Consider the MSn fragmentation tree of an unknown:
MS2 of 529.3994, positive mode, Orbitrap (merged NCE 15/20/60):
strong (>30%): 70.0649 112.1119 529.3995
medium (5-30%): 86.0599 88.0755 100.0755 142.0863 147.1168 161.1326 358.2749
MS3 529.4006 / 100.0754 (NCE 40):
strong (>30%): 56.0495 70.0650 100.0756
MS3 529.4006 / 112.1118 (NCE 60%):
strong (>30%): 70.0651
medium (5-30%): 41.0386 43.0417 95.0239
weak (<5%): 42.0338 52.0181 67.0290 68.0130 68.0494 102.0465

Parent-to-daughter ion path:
C32H53N2O4+, minus C27H43NO3 gives C5H10NO+
C32H53N2O4+, minus C25H39NO4 gives C7H14N+
What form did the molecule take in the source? [M]+
So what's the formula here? C32H53N2O4+
What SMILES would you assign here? C1(N2CCOCC2)CC2(C)C(CCC3C2CCC2(C)C3CC([N+]3(CC=C)CCCC3)C2OC(C)=O)CC1O
Name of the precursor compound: Rocuronium
